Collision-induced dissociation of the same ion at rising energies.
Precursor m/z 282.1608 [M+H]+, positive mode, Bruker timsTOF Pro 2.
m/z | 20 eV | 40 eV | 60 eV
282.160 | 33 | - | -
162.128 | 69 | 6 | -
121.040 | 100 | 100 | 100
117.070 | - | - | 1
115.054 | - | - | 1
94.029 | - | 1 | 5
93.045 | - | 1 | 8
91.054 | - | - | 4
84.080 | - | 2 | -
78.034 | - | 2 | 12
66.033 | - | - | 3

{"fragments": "162.128 C11H16N+; 121.040 C6H5N2O+; 78.034 C5H4N+", "formula": "C17H19N3O", "smiles": "O=C(Nc1cccnc1)N1CCC(c2ccccc2)CC1", "name": "4-phenyl-N-(pyridin-3-yl)piperidine-1-carboxamide"}
